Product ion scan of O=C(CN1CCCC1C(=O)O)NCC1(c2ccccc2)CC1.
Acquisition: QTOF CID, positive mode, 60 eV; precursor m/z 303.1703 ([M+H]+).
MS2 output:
(70.066, 38) <C4H8N+>,
(77.039, 14) <C6H5+>,
(82.066, 32) <C5H8N+>,
(84.081, 3) <C5H10N+>,
(91.055, 71) <C7H7+>,
(100.076, 100) <C5H10NO+>,
(103.055, 61) <C8H7+>,
(115.055, 13) <C9H7+>,
(116.062, 17) <C9H8+>,
(127.055, 3) <C10H7+>,
(128.069, 22),
(131.086, 7) <C10H11+>
CCS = 173.3
